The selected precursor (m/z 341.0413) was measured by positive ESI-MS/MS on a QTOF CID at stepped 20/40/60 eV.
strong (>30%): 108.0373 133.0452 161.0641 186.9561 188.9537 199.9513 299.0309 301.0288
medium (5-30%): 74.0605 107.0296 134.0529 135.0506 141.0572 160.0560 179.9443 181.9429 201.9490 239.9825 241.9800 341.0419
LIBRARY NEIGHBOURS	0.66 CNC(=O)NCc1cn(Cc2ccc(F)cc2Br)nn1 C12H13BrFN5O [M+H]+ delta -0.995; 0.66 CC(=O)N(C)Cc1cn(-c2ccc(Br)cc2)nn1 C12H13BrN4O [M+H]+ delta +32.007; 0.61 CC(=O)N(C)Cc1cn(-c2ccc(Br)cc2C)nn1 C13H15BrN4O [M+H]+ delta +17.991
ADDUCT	[M+H]+
FORMULA	C13H14BrFN4O
PRECURSOR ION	C13H15BrFN4O+
SMILES	c1(CN(C)C(C)=O)cn(Cc2cc(Br)ccc2F)nn1
NAME	N-({1-[(5-bromo-2-fluorophenyl)methyl]-1H-1,2,3-triazol-4-yl}methyl)-N-methylacetamide
